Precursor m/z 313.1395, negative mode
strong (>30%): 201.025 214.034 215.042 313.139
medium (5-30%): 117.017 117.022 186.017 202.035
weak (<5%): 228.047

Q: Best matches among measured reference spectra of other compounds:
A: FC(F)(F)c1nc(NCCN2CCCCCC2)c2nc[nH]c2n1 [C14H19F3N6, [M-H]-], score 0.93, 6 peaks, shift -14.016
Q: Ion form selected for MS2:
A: [M-H]-
Q: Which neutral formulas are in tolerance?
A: C13H17F3N6 (+0.3 ppm), C15H20F6 (-0.5 ppm), C20H20F2O (-4.6 ppm), C13H27ClO6 (-9.0 ppm); 39 CHNOPSFCl formulas within 10 ppm
Q: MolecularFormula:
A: C13H17F3N6
Q: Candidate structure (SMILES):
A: FC(F)(F)c1nc(NCCN2CCCCC2)c2nc[nH]c2n1
Q: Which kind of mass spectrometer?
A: Bruker timsTOF Pro 2
Q: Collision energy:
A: 40 eV
Q: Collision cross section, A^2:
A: 179.0
